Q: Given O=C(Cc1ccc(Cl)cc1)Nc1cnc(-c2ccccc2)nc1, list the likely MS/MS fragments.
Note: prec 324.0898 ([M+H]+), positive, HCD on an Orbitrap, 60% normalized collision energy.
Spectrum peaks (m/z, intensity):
104.0491:4 C7H6N+
118.0648:2 C8H8N+
125.0148:13 C7H6Cl+
145.0756:47
172.0866:100 C10H10N3+
173.0708:3
198.0659:8 C11H8N3O+
